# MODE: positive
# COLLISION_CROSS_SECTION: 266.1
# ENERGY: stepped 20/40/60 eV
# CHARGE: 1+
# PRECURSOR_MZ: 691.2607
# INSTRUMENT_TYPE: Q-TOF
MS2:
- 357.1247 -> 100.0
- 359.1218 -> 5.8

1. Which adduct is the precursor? [2M+Na]+
2. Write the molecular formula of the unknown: C17H22N2O3S
3. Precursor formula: C34H44N4NaO6S2+
